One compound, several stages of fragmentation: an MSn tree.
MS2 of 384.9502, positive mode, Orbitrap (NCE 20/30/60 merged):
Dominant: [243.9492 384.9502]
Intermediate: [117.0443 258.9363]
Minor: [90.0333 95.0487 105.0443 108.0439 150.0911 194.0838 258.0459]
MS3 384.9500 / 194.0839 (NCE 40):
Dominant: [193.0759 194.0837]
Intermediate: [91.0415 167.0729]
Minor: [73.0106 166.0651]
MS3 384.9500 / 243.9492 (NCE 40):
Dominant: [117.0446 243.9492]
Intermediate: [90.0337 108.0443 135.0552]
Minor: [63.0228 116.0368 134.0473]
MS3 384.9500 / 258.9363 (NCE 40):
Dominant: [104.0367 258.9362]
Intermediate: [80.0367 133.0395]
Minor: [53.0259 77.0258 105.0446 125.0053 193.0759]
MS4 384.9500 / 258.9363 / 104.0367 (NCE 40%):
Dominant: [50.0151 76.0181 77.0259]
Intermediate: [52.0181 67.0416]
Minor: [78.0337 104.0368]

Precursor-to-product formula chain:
C13H10IN2O2S+, minus C6H5O2S gives C7H5IN2+
{"adduct": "[M+H]+", "formula": "C13H9IN2O2S", "smiles": "O=S(=O)(c1ccccc1)n1c(I)cc2cccnc21"}
